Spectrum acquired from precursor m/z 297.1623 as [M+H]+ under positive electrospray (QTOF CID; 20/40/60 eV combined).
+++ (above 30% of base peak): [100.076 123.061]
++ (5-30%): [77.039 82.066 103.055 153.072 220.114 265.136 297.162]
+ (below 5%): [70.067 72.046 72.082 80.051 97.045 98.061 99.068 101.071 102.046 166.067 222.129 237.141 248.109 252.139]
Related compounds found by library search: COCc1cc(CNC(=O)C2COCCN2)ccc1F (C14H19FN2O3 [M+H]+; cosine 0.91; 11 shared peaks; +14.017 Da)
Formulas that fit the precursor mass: C17H25ClO2 (+2.4 ppm), C15H21FN2O3 (+4.7 ppm), C13H23F3N2S (+5.5 ppm), C20H21FO (-8.8 ppm), C8H18F2N8O2 (+9.9 ppm); 26 CHNOPSFCl formulas within 10 ppm
Based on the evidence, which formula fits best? C15H21FN2O3
Annotated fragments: 265.136 C14H18FN2O2+; 220.114 C13H15FNO+; 153.072 C9H10FO+; 123.061 C8H8F+; 103.055 C8H7+; 100.076 C5H10NO+; 98.061 C5H8NO+; 82.066 C5H8N+
Structure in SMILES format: COCc1cc(CNC(=O)C2NCCOC2C)ccc1F
